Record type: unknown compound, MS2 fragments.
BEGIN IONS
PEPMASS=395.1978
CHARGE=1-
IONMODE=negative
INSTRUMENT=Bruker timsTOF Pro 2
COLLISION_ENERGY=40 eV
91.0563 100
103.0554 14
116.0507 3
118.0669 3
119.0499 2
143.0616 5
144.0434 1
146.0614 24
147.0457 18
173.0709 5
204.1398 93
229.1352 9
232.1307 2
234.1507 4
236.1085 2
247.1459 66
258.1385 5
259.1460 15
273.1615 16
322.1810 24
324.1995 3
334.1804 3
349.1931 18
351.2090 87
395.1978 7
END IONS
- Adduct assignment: [M-H]-
- Neutral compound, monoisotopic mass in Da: 396.2049
- Elemental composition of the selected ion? C23H27N2O4-
- What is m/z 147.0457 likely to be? C9H7O2-
- What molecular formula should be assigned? C23H28N2O4
- Which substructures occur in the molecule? carboxylic acid; amide; tertiary amine; benzene ring; morpholine
- Proposed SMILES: CC1CN(Cc2ccc(C(=O)NC(Cc3ccccc3)C(=O)O)cc2)CC(C)O1
